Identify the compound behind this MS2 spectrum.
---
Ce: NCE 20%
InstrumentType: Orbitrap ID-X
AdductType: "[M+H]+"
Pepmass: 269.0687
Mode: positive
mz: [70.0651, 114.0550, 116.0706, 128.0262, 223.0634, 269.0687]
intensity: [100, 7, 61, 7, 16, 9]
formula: C12H13ClN2O3
groups: carboxylic acid; urea; benzene ring; pyrrolidine; aryl chloride
smiles: c1ccc(NC(=O)N2CCCC2C(=O)O)cc1Cl
